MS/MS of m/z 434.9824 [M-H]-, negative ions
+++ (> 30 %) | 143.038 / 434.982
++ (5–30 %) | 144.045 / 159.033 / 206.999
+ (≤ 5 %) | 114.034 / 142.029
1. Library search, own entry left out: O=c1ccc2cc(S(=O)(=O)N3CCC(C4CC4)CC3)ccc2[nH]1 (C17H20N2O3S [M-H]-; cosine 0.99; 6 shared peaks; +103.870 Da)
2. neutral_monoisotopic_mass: 435.9893
3. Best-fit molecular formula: C18H14BrFN2O3S
4. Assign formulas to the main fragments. 206.999 C9H5NO3S-; 144.045 C9H6NO-; 143.038 C9H5NO-; 114.034 C8H4N-
5. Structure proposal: O=c1ccc2cc(S(=O)(=O)N3CCc4c(Br)ccc(F)c4C3)ccc2[nH]1
6. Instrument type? Bruker timsTOF Pro 2
7. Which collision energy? stepped 20/40/60 eV
8. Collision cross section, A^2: 187.0
